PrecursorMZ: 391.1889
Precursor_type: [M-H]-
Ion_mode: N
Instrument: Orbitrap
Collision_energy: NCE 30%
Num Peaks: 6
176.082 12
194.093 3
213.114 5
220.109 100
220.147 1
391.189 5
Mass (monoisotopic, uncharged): 392.1961. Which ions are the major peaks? 220.109 C11H14N3O2-, 213.114 C12H13N4-, 176.082 C9H10N3O-. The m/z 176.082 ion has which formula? C9H10N3O-. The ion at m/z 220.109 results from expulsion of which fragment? C10H9N3. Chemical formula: C21H24N6O2. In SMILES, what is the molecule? O=C(c1n[nH]c2c1CC(C)OC2C)N1CCn2c(Cc3ccccc3)nnc2C1.
